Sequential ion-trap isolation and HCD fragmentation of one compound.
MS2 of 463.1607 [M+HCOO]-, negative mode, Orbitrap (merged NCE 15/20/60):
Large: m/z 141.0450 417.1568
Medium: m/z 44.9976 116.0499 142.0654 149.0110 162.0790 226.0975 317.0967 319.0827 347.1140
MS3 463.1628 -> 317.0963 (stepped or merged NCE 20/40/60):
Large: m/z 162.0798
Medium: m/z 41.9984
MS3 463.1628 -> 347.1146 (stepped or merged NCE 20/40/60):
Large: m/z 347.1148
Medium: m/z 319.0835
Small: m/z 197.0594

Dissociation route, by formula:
C24H23N4O6- -(C5H8O3)-> C19H15N4O3-
1. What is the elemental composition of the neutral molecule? C23H22N4O4
2. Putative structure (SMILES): CCCc1nnc(-c2cc3ccccc3n2CC(=O)Nc2ccc3c(c2)OCCO3)o1
